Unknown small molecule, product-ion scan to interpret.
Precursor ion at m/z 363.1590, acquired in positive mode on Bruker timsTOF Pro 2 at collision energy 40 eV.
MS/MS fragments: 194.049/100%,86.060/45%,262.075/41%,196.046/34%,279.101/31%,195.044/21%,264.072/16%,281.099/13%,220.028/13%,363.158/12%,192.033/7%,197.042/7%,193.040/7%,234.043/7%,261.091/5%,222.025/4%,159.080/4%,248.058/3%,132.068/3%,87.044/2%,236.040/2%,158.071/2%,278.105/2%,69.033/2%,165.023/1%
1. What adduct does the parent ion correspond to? [M+H]+
2. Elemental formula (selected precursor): C18H24ClN4O2+
3. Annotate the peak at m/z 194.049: C9H9ClN3+
4. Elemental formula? C18H23ClN4O2
5. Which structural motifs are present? amide, benzene ring, imidazole, aryl chloride
6. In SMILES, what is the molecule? CC(C)(C)C(=O)NCCCC(=O)Nc1ccc(-n2ccnc2)c(Cl)c1
